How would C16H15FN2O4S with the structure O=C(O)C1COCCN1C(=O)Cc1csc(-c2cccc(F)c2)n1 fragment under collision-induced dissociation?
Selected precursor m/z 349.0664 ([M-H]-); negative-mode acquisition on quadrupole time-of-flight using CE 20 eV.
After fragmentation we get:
major (over 30%): 130.051 [C5H8NO3-], 192.029 [C10H7FNS-], 218.008 [C11H5FNOS-], 305.077 [C15H14FN2O2S-] | moderate (5 to 30%): 236.019, 349.066 [C16H14FN2O4S-] | minor (up to 5%): 184.044
Ion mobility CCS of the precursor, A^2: 185.3
